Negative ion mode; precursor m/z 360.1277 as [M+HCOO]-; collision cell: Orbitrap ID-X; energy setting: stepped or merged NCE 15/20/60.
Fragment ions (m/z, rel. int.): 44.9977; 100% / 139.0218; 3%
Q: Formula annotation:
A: C18H21NO2S
Q: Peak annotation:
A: 139.0218 C7H7OS-
Q: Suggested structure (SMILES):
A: CCC(C(=O)NCCc1ccc(C(C)=O)s1)c1ccccc1
